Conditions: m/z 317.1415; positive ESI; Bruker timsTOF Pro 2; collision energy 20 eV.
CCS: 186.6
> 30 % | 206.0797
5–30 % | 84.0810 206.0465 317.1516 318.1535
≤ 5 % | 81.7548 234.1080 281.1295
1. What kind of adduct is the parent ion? [M+H]+
2. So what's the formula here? C16H17FN4O2
3. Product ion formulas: 84.0810 C5H10N+
4. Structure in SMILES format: N1(Cc2ccc(F)c(C#N)c2)CCOC(C)C1c1nc(C)no1
